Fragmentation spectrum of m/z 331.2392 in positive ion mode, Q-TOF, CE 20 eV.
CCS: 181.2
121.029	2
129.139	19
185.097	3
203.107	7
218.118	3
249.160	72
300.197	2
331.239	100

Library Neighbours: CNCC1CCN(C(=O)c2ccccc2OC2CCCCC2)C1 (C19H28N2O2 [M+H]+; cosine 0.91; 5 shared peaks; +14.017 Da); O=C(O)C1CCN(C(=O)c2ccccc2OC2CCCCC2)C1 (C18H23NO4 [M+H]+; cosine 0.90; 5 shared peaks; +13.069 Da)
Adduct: [M+H]+
Formula: C20H30N2O2
Precursor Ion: C20H31N2O2+
Smiles: CNCC1CCCN(C(=O)c2ccccc2OC2CCCCC2)C1
